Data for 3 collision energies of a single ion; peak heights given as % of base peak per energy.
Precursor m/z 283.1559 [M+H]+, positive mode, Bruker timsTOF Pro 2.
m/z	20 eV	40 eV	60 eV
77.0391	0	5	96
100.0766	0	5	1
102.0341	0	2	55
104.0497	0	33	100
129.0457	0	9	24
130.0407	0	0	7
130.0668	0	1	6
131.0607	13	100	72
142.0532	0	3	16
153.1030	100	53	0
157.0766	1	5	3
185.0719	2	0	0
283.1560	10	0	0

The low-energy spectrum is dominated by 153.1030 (C8H13N2O+), the high-energy spectrum by 104.0497 (C7H6N+).
{"fragments": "153.1030 C8H13N2O+; 142.0532 C9H6N2+; 131.0607 C8H7N2+; 129.0457 C8H5N2+; 104.0497 C7H6N+; 102.0341 C7H4N+; 77.0391 C6H5+", "formula": "C16H18N4O", "smiles": "c1cccc(C#N)c1N1CC(c2nc(C(C)(C)C)no2)C1", "name": "2-[3-(3-tert-butyl-1,2,4-oxadiazol-5-yl)azetidin-1-yl]benzonitrile"}
